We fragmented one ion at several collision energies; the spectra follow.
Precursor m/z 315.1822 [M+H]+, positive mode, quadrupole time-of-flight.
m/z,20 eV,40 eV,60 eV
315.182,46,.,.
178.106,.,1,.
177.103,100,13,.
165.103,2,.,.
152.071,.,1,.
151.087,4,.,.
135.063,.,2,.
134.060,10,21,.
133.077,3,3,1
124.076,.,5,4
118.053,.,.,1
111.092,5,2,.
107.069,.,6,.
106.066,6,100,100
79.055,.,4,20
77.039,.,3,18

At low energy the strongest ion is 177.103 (C10H13N2O+), but at high energy 106.066 (C7H8N+) outgrows it.
Top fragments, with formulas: 177.103 C10H13N2O+; 134.060 C8H8NO+; 106.066 C7H8N+; 77.039 C6H5+
Molecular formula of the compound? C17H22N4O2
Propose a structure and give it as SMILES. CCc1ccnc(C(=O)NC(C)c2nc(C3CCCC3)no2)c1
